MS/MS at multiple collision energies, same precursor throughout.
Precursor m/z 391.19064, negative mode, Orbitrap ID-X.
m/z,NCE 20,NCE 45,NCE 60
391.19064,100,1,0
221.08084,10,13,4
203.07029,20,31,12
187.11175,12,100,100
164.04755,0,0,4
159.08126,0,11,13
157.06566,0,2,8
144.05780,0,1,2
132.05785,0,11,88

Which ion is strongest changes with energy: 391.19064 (C25H27O4-) at the low end, 187.11175 (C13H15O-) at the high end.
- Ion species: [M-H]-
- Formula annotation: C25H28O4
- Suggested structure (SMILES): c1cc(C2CC(=O)c3ccc(O)c(CC=C(C)C)c3O2)cc(CC=C(C)C)c1O
- Identity: Glabrol
